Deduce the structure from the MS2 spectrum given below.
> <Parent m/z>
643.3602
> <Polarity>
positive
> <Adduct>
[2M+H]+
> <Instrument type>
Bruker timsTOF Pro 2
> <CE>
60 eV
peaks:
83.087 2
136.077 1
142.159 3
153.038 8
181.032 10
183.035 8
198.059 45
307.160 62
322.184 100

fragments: 322.184 C18H28NO2S+; 307.160 C17H25NO2S+; 198.059 C9H12NO2S+; 183.035 C8H9NO2S+; 181.032 C9H9O2S+
formula: C18H27NO2S
groups: amide, benzene ring
smiles: CS(=O)c1ccc(CC(=O)NCC2(C)CCCCCC2)cc1
name: 2-(4-methanesulfinylphenyl)-N-[(1-methylcycloheptyl)methyl]acetamide
